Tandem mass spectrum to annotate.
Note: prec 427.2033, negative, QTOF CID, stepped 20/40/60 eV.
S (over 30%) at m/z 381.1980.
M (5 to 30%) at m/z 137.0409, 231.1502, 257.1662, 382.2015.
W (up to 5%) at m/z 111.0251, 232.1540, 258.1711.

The [M+HCOO]- assignment implies a neutral mass of 427.2033 - 44.9982 = 382.2051 Da.
At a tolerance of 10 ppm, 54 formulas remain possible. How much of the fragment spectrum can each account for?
C23H27FN2O2 -1.5 ppm, 100%
C21H26F4N2 +4.9 ppm, 100%
C19H23FN8 +5.6 ppm, 100%
Although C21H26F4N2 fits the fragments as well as C23H27FN2O2 does, the formula is C23H27FN2O2 (-1.5 ppm, RDBE 11).
Fragment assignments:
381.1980 C23H26FN2O2-, loss of formic acid from the adduct (CH2O2)
257.1662 C16H21N2O-, loss of C8H7FO3
231.1502 C14H19N2O-, loss of C10H9FO3
137.0409 C8H6FO-, loss of C16H22N2O3
Fragment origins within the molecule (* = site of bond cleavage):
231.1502 *NC(=O)C1(C)CCN(Cc2ccccc2)CC1
137.0409 *COc1ccc(F)cc1C*
Structure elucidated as CC1(C(=O)NC2COc3ccc(F)cc3C2)CCN(Cc2ccccc2)CC1; its formula is C23H27FN2O2.
